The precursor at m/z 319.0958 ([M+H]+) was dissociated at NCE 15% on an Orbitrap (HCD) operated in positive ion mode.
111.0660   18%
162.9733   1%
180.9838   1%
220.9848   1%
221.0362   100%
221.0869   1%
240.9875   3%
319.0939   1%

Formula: C15H15ClN4O2
Groups: methoxy; benzene ring; furan; aryl chloride
Name: N-{[5-(3-chloro-4-methoxyphenyl)-2-furyl]methyl}-N-(5-methyl-1H-1,2,4-triazol-3-yl)amine
Smiles: COc1ccc(-c2ccc(CNc3n[nH]c(C)n3)o2)cc1Cl
